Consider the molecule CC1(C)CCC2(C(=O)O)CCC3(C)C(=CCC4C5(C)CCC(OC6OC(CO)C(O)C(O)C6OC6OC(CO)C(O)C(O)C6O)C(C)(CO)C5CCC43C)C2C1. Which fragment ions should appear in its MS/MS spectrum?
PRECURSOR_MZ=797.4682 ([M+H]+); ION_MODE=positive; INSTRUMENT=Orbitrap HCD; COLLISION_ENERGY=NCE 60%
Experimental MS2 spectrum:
189.1639/44.9% <C14H21+>, 147.1168/36.7% <C11H15+>, 119.0853/58.6% <C9H11+>, 107.0853/48.6% <C8H11+>, 105.0697/43.5% <C8H9+>, 95.0853/58.5% <C7H11+>, 85.0281/100.0% <C4H5O2+>, 81.0696/38.6% <C6H9+>
